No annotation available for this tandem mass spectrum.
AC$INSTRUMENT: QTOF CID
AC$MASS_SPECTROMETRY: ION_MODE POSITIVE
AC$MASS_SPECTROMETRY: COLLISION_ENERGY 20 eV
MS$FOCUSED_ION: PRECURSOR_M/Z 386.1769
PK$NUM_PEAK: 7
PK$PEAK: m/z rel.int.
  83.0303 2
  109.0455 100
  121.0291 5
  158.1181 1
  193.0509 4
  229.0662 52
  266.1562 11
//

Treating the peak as [M+H]+ leaves a neutral of 386.1769 - 1.0073 = 385.1696 Da.
formula_candidates=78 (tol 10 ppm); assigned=C22H24FNO4; error=+1.8 ppm; rdbe=11
Observed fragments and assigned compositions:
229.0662 C14H10FO2+, loss of C8H15NO2
193.0509 C10H9O4+, loss of C12H16FN
109.0455 C7H6F+, loss of C15H19NO4; fluorobenzyl
Which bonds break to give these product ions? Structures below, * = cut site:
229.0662 *C(=O)c1ccccc1OCc1ccc(F)cc1
193.0509 *Oc1ccccc1C(=O)OC(C)C(*)=O
109.0455 *Cc1ccc(F)cc1
Result: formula C22H24FNO4, SMILES C1CCCC1NC(=O)C(C)OC(=O)c1ccccc1OCc1ccc(F)cc1
